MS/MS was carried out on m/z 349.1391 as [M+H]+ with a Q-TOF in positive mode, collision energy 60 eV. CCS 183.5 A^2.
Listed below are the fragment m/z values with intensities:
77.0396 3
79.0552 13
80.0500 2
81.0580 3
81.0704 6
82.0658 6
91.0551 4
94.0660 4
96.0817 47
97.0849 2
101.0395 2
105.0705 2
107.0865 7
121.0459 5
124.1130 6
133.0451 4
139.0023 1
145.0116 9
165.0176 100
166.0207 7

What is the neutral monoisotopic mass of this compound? 348.1308. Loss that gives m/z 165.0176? C9H16N2O2. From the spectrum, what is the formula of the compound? C18H21FN2O2S. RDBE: 9. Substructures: alcohol, urea, benzene ring, piperidine, pyrrolidine, thiophene, aryl fluoride. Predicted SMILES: CC1C(O)CC2CCC1N2C(=O)NCc1cc2cc(F)ccc2s1. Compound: N-[(5-fluoro-1-benzothiophen-2-yl)methyl]-3-hydroxy-2-methyl-8-azabicyclo[3.2.1]octane-8-carboxamide.
